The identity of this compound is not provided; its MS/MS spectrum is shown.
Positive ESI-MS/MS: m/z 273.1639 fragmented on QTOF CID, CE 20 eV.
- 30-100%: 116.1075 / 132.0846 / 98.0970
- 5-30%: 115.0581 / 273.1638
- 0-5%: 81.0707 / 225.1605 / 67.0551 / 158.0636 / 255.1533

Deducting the [M+H]+ adduct from the precursor gives 273.1639 - 1.0073 = 272.1566 Da.
Exam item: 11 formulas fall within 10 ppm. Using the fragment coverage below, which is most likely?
C21H20 +0.5 ppm, 0%
C11H18F2N6 +1.9 ppm, 15%
C8H19F3N6O -2.3 ppm, 58%
C13H24N2O2S +2.8 ppm, 97%
C10H22F2N2O4 +6.8 ppm, 43%
The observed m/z 132.0846 matches C6H14NS+, which is contained in C13H24N2O2S and absent from C8H19F3N6O.
Fragments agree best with C13H24N2O2S, which has 3 rings plus double bonds and a +2.8 ppm error.
My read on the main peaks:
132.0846 C6H14NS+, loss of C7H11NO2
116.1075 C6H14NO+, loss of C7H11NOS
115.0581 C6H11S+, loss of C7H14N2O2
98.0970 C6H12N+, loss of C7H13NO2S
81.0707 C6H9+, loss of C7H16N2O2S
Structural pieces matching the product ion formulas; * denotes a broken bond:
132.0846 *NC1CCC(SC)C1
116.1075 *NC1CCCCC1O
115.0581 *C1CCC(SC)C1
98.0970 *NC1CCCCC1*
The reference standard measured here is 1-(2-hydroxycyclohexyl)-3-[3-(methylsulfanyl)cyclopentyl]urea, C13H24N2O2S, CSC1CCC(NC(=O)NC2CCCCC2O)C1.
